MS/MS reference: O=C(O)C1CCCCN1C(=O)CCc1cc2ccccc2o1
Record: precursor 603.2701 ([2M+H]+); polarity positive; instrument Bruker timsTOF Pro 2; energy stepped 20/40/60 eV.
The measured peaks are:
big peaks [above 30% of base peak]: m/z 302.140,130.087
mid-size peaks [5-30%]: m/z 84.081,131.049,256.134
CCS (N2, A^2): 233.9
